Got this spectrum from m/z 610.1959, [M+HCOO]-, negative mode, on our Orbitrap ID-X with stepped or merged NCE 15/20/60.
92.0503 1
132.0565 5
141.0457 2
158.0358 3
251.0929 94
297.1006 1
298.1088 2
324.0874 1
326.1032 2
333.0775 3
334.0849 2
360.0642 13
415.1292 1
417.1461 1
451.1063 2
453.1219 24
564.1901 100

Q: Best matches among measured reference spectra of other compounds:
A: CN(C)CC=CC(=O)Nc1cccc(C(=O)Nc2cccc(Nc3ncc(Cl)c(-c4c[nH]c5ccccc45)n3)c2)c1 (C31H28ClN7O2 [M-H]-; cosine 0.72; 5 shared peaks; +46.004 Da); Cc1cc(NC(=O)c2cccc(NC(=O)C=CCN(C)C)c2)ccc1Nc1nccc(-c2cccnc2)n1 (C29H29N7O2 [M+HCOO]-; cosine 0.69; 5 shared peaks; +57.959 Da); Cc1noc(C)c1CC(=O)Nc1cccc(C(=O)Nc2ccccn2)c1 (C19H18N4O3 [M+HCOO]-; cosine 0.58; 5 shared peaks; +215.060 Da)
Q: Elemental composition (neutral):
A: C31H28ClN7O2
Q: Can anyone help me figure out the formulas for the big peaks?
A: 564.1901 C31H27ClN7O2-, 453.1219 C25H18ClN6O-
Q: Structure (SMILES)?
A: CN(C)CC=CC(=O)Nc1ccc(C(=O)Nc2cccc(Nc3ncc(Cl)c(-c4c[nH]c5ccccc45)n3)c2)cc1
Q: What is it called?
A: THZ1
